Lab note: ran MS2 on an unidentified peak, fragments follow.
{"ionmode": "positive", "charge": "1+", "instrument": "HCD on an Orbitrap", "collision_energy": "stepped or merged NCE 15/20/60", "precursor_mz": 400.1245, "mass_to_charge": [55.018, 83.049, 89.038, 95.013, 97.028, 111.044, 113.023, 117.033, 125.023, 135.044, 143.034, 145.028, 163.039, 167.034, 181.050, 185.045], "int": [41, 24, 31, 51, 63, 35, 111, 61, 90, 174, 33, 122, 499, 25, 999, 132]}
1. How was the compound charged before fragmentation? [M+NH4]+
2. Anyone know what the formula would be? C17H18O10
3. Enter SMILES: O=C(C=Cc1ccc(O)c(O)c1)OC1C(O)C=C(C(=O)O)OC1C(O)CO
